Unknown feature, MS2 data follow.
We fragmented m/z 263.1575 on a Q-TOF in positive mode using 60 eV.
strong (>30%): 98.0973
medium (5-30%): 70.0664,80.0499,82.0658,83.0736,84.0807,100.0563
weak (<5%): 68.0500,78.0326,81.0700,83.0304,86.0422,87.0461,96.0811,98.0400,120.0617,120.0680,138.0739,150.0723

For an [M+H]+ ion, the uncharged species has mass 263.1575 - 1.0073 = 262.1502 Da.
Mass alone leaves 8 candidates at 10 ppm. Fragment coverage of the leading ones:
C15H22N2S -0.6 ppm, 90%
C13H24FO2P +1.6 ppm, 3%
C12H20F2N2O2 +3.6 ppm, 98%
C12H23FN2OS -4.9 ppm, 96%
C15H19FN2O +7.9 ppm, 97%
The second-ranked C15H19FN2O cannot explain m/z 120.0617, whereas C12H20F2N2O2 assigns it as C5H8F2N+.
Top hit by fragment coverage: C12H20F2N2O2 [+3.6 ppm, RDBE 3]
Going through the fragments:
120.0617 C5H8F2N+, loss of C7H13NO2
100.0563 C5H7FN+, loss of C7H14FNO2
98.0973 C6H12N+, loss of C6H9F2NO2
84.0807 C5H10N+, loss of C7H11F2NO2
83.0736 C5H9N+, loss of C7H12F2NO2
82.0658 C5H8N+, loss of C7H13F2NO2
80.0499 C5H6N+, loss of C7H15F2NO2
70.0664 C4H8N+, loss of C8H13F2NO2; pyrrolinium (proline/pyrrolidine immonium)
68.0500 C4H6N+, loss of C8H15F2NO2
The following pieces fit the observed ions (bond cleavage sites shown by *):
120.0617 *CC1CC(F)(F)CN1*
98.0973 *CN(CC)C1CC1
84.0807 *N(CC)C1CC1
83.0736 *N(CC)C1CC1
Formula C12H20F2N2O2 - structure CCN(CC(=O)N1CC(F)(F)CC1CO)C1CC1.
